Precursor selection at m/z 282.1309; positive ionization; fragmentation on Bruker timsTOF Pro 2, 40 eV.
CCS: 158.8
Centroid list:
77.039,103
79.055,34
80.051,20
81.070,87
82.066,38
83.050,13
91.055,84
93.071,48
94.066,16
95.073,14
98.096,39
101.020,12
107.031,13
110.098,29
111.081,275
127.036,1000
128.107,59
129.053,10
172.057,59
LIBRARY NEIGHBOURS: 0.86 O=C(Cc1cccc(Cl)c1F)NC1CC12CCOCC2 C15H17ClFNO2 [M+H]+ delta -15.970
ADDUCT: [M+H]+
NEUTRAL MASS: 281.1227
FORMULA: C15H17F2NO2
FRAGMENTS: 127.036 C7H5F2+, 111.081 C7H11O+, 81.070 C6H9+
SMILES: O=C(Cc1cccc(F)c1F)NC1CC12CCOCC2
